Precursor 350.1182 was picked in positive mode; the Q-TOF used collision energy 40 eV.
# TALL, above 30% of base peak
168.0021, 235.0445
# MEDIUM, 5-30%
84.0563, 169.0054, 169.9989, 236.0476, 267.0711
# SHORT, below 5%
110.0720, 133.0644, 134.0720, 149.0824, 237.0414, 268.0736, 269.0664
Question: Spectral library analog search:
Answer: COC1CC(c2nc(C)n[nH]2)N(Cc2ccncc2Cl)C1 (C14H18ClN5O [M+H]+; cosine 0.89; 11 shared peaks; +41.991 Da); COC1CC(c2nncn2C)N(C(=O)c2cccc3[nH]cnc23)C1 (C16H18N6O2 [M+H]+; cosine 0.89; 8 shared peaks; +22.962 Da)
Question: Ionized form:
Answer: [M+H]+
Question: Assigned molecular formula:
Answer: C16H17ClFN5O
Question: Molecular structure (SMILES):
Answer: COC1CC(c2nc(C)n[nH]2)N(Cc2ccc(F)c(C#N)c2Cl)C1
Question: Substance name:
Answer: 2-chloro-6-fluoro-3-{[(2S,4R)-4-methoxy-2-(3-methyl-1H-1,2,4-triazol-5-yl)pyrrolidin-1-yl]methyl}benzonitrile
